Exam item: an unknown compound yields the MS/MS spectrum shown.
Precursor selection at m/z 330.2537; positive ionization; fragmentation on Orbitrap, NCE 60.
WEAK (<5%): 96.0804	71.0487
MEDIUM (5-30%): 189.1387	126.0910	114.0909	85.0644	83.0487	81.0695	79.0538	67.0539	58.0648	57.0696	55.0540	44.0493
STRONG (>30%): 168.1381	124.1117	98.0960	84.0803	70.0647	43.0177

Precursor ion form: [M+H]+. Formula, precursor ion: C20H32N3O+. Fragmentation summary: 168.1381 C10H18NO+; 124.1117 C8H14N+; 114.0909 C6H12NO+; 98.0960 C6H12N+; 85.0644 C5H9O+; 84.0803 C5H10N+; 70.0647 C4H8N+; 43.0177 C2H3O+. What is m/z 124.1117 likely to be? C8H14N+. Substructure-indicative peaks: 84.0803 = tetrahydropyridinium (piperidine type); 57.0696 = butyl cation. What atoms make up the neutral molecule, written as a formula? C20H31N3O. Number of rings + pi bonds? 7. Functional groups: tertiary amine, aniline nitrogen, benzene ring, piperidine, piperazine. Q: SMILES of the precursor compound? c1ccc(N2CCN(C3CCN(CC4CCCO4)CC3)CC2)cc1.
